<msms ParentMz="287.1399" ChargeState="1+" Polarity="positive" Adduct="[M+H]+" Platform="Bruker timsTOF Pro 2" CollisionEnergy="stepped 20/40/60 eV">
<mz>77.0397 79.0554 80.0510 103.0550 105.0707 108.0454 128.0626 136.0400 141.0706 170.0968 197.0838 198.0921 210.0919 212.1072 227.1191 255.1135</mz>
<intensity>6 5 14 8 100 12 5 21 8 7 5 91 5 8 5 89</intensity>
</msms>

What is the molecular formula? C16H18N2O3
Which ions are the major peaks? 255.1135 C15H15N2O2+, 136.0400 C7H6NO2+, 108.0454 C6H6NO+, 105.0707 C8H9+, 80.0510 C5H6N+
Which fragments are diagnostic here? 77.0397 = phenyl
Structure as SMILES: COCc1cccc(CNC(=O)c2ccn(C)c(=O)c2)c1
